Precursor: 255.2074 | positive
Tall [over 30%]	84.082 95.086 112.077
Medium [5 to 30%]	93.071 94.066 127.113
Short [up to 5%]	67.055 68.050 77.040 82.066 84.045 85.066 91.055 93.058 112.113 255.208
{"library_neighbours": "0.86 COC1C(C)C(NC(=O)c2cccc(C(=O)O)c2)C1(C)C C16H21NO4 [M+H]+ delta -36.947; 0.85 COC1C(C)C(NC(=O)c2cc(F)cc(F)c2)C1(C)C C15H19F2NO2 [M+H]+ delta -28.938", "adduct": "[M+H]+", "neutral_mass": "254.1994", "candidate_formulas": "C14H26N2O2 (+2.7 ppm), C7H23FN8O (+8.8 ppm)", "formula": "C14H26N2O2", "fragments": "112.077 C6H10NO+; 95.086 C7H11+; 84.082 C5H10N+", "groups": "amide, methoxy, secondary amine, piperidine", "name": "N-(3-methoxy-2,2,3-trimethylcyclobutyl)piperidine-4-carboxamide", "smiles": "COC1(C)CC(NC(=O)C2CCNCC2)C1(C)C", "instrument": "Bruker timsTOF Pro 2", "collision_energy": "40 eV", "ccs": "168.5"}
